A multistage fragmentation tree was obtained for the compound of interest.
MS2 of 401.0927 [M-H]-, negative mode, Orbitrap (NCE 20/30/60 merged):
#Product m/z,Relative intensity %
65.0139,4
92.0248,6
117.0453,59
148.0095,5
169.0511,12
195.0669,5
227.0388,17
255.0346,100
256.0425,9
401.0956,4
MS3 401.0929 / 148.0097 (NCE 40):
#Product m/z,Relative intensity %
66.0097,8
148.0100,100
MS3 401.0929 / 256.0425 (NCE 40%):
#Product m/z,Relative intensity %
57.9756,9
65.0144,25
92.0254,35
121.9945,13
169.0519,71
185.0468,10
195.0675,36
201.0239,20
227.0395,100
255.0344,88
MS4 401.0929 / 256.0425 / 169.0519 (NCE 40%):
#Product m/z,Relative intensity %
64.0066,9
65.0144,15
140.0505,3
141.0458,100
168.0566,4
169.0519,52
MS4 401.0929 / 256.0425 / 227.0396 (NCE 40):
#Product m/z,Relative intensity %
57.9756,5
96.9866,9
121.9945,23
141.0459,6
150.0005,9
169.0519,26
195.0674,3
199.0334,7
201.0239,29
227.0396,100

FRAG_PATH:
C19H13N8OS-, minus C7H5N4 gives C12H8N4OS-, minus CHO gives C11H7N4S-
MolecularFormula: C19H14N8OS
Putative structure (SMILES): O=c1cc(CSc2nnnn2-c2ccccc2)nc2nc(-c3ccccc3)[nH]n12
